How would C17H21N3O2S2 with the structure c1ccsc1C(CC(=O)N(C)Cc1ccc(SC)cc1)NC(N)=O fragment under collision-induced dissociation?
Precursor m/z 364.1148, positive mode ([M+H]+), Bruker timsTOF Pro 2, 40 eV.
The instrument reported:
Short, ≤ 5 %: 97.011 [C5H5S+] 126.038 [C6H8NS+]
Medium, 5–30 %: 122.019 [C7H6S+]
Tall, > 30 %: 137.043 [C8H9S+] 166.069 [C9H12NS+]
